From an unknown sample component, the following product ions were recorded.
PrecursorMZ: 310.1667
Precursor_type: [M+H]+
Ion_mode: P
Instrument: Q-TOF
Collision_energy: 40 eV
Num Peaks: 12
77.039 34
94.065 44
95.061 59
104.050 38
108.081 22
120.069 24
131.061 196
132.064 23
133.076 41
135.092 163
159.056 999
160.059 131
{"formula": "C17H19N5O", "smiles": "Cc1ccn2cc(C(=O)N3CCCC3c3cnn(C)c3)nc2c1"}
